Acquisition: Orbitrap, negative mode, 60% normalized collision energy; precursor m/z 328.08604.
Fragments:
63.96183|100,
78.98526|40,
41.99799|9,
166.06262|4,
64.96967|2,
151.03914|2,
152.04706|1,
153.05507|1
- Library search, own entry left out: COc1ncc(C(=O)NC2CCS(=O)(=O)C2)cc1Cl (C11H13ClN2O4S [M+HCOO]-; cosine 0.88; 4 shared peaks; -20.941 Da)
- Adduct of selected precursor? [M-H]-
- Which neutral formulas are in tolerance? C14H19NO6S (0.0 ppm), C8H17F5N3O3P (+1.7 ppm), C11H20FNO7S (-3.4 ppm); 29 CHNOPSFCl formulas within 5 ppm
- Proposed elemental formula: C14H19NO6S
- Structure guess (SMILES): COc1cc(C(=O)NC2CCS(=O)(=O)C2)cc(OC)c1OC
